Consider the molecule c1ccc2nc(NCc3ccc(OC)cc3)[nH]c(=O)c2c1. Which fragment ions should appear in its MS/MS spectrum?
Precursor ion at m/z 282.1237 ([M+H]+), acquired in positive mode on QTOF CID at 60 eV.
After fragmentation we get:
77.0396:32 78.0471:34 91.0551:30 106.0421:8 107.0495:2 121.0655:100 145.0406:2
Collision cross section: 162.5
